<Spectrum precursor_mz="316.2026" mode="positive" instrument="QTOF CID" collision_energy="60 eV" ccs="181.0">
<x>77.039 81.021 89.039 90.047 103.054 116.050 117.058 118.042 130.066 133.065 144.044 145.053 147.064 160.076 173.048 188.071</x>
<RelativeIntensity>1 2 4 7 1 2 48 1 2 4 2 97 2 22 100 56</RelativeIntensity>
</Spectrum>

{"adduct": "[M+H]+", "formula": "C18H25N3O2", "smiles": "c1cc2[nH]c(C)c(C(=O)NCC(C3CC3)N(C)C)c2cc1OC"}
